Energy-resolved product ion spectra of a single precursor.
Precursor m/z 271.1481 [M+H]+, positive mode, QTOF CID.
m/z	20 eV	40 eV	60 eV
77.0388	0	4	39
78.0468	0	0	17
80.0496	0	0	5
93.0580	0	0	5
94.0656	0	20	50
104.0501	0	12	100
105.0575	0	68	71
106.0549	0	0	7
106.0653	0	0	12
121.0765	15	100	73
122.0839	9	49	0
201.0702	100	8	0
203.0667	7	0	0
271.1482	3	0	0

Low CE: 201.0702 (C8H13N2O2S+) most intense. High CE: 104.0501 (C7H6N+) most intense.
Determine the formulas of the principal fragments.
201.0702 C8H13N2O2S+; 122.0839 C7H10N2+; 121.0765 C7H9N2+; 106.0653 C7H8N+; 105.0575 C7H7N+; 104.0501 C7H6N+; 77.0388 C6H5+
What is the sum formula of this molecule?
C13H22N2O2S
Give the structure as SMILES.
CCC(CC)Nc1ccc(C)c(NS(C)(=O)=O)c1
